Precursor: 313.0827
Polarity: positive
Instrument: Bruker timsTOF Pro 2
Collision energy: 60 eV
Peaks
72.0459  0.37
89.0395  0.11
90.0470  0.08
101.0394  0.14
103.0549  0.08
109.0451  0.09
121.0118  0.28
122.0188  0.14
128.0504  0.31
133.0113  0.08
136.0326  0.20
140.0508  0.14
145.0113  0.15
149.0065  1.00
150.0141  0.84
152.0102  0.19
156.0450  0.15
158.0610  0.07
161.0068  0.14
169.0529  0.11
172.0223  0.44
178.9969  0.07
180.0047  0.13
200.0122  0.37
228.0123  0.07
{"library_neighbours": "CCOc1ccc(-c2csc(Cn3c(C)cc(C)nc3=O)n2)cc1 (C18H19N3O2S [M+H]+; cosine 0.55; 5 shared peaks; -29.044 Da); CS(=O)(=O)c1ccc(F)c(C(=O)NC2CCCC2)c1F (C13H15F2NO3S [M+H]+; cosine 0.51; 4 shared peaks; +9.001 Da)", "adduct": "[M+H]+", "formula": "C14H14F2N2O2S", "smiles": "FC(F)Oc1ccccc1-c1csc(CC(=O)N(C)C)n1"}
